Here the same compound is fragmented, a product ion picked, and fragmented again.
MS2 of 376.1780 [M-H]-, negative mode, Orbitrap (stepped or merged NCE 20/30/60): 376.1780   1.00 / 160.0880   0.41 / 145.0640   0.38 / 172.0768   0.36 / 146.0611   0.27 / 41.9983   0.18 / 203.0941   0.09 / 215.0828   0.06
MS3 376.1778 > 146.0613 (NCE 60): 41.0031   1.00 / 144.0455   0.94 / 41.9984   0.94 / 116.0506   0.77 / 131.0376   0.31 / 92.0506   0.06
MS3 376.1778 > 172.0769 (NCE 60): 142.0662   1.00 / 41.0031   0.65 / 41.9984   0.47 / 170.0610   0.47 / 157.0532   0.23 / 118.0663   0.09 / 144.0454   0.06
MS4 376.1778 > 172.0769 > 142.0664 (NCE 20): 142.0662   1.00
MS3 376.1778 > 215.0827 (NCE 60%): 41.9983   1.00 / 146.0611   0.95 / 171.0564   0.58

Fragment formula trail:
C21H22N5O2- -(C12H14N4O)-> C9H8NO-
C21H22N5O2- -(C10H12N4O)-> C11H10NO- -(CH2O)-> C10H8N-
C21H22N5O2- -(C9H11N3)-> C12H11N2O2-
{"formula": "C21H23N5O2", "smiles": "Cc1nc2c(cc1C(=O)NC(C)c1ccc3c(c1)CCC(=O)N3)c(C)nn2C"}
